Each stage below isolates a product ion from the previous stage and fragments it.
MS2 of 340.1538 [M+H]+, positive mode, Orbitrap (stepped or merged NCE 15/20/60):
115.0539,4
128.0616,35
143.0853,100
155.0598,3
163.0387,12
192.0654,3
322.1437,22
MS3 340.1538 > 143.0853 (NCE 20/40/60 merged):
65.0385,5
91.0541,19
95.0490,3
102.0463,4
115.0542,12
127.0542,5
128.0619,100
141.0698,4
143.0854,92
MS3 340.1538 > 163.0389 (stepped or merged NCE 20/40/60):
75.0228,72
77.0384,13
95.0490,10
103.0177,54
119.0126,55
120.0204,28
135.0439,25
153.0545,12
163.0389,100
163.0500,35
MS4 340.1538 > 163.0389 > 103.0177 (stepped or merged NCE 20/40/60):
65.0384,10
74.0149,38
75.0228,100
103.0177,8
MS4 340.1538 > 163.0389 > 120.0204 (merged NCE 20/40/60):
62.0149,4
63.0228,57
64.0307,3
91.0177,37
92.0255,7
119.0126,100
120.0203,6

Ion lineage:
C20H22NO4+ -(C9H11NO4)-> C11H11+
C20H22NO4+ -(C11H15NO)-> C9H7O3+ -(C2H4O2)-> C7H3O+
C20H22NO4+ -(C11H15NO)-> C9H7O3+ -(C2H3O)-> C7H4O2+
Determine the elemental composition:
C20H21NO4
Compound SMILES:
COC(=O)c1ccc(C(=O)NCC2(O)CCc3ccccc3C2)cc1
